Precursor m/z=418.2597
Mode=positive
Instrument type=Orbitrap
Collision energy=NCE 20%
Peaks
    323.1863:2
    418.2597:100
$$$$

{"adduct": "[M+H]+", "formula": "C25H31N5O", "smiles": "O=C(CCc1ccccc1)N1CCCC2(C1)Nc1cccnc1N=C2NC1CCCC1"}
